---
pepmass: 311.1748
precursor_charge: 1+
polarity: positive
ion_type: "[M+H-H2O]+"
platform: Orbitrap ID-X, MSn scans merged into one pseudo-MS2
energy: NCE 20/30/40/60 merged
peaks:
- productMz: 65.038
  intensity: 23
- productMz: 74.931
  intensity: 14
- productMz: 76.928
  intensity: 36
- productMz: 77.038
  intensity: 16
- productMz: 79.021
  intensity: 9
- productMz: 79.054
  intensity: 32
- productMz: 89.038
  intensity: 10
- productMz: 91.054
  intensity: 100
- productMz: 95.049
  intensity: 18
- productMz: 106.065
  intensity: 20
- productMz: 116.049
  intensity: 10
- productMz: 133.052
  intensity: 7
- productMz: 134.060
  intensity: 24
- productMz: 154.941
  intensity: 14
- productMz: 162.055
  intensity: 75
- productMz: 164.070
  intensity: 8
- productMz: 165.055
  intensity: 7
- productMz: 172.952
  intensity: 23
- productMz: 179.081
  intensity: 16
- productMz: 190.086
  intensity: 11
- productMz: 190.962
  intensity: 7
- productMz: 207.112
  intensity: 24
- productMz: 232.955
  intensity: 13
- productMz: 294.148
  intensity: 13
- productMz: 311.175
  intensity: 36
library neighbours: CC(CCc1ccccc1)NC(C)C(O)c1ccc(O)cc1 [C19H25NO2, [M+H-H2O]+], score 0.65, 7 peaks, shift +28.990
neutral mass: 328.1787
formula: C19H24N2O3
precursor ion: C19H23N2O2+
rdbe: 9
class: Benzoic acids and derivatives
smiles: CC(CCc1ccccc1)NCC(O)c1ccc(O)c(C(N)=O)c1
name: labetalol
